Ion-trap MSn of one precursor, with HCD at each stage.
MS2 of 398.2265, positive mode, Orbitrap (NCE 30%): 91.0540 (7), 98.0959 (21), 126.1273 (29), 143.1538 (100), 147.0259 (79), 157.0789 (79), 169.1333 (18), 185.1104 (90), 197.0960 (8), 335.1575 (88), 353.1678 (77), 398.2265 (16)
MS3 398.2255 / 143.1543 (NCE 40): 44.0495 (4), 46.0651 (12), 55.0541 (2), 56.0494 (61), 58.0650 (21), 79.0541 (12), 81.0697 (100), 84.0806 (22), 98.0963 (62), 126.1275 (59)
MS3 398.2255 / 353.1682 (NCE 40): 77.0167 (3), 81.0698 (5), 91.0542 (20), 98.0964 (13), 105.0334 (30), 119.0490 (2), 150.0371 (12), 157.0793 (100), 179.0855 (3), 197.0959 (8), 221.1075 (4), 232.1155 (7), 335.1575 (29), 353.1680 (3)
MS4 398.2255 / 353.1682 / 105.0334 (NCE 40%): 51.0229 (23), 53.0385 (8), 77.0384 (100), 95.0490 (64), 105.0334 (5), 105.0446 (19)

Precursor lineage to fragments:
C23H32N3OS+, minus C15H13NOS gives C8H19N2+
C23H32N3OS+, minus C2H7N gives C21H25N2OS+, minus C14H20N2S gives C7H5O+
Which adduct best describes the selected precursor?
[M+H]+
So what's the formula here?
C23H31N3OS
Structural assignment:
CN(C)C1CCCCC1NC(=S)NC(c1ccccc1)C(O)c1ccccc1
